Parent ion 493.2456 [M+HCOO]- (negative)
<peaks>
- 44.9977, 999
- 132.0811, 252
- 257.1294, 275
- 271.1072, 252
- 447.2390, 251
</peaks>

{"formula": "C26H32N4O3", "neutral_losses": "CH2O2 (formic acid from the adduct) to 447.2390", "smiles": "Cc1cccc(N2CCN(C(=O)C3CC(=O)N(c4cccc(NC(=O)C(C)C)c4)C3)CC2)c1", "name": "2-METHYL-N-(3-{4-[4-(3-METHYLPHENYL)PIPERAZINE-1-CARBONYL]-2-OXOPYRROLIDIN-1-YL}PHENYL)PROPANAMIDE", "instrument": "Orbitrap ID-X", "collision_energy": "60% (normalized)"}
